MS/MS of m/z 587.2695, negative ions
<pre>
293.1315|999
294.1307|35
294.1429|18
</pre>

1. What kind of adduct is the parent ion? [2M-H]-
2. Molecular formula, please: C15H19FN2O3
3. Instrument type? Bruker timsTOF Pro 2
4. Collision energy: 40 eV
5. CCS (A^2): 234.1
